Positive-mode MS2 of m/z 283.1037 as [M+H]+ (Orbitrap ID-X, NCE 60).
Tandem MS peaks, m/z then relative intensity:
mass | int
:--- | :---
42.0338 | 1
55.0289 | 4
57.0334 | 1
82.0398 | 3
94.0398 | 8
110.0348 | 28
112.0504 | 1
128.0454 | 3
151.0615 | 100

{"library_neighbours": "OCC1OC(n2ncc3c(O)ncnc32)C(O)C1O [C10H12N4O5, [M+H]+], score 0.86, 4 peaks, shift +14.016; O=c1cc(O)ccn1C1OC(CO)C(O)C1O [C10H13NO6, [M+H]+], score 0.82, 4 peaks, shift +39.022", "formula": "C11H14N4O5", "fragments": "151.0615 C6H7N4O+", "neutral_losses": "C5H8O4 (an anhydropentose) to 151.0615", "name": "1-Methylinosine", "smiles": "Cn1cnc2c(ncn2C2OC(CO)C(O)C2O)c1=O"}
